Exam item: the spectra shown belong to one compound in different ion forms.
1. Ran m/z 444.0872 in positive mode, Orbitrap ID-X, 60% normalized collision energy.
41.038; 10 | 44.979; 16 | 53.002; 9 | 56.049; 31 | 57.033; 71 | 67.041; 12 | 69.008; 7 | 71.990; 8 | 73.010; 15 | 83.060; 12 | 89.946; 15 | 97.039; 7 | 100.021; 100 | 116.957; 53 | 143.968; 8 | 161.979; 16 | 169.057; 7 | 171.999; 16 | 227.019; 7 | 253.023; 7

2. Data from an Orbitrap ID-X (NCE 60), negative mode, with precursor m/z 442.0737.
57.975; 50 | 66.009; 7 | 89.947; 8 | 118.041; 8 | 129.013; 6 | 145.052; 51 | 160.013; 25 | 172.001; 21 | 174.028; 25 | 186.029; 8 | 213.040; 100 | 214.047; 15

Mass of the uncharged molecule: 443.0799 from 444.0872 as [M+H]+, 443.0810 from 442.0737 as [M-H]-.
Neutral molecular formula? C16H16F3N7OS2. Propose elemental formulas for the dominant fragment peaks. from the [M+H]+ precursor, 171.999 C5H6N3S2+; 116.957 C2HN2S2+; 67.041 C4H5N+; 57.033 C3H5O+; 56.049 C3H6N+. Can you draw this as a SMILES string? CCC(=O)N(c1nnc(Sc2nn3c(C(F)(F)F)nnc3c(C)c2C)s1)C1CC1.
